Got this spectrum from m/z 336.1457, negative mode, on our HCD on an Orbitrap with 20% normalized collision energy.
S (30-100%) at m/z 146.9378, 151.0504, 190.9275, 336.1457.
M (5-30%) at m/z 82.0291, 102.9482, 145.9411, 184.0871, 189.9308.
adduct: [M-H]-
formula: C18H19N5O2
smiles: C1(c2cc(-c3ccccn3)nn2CCNC(=O)c2cnoc2C)CC1
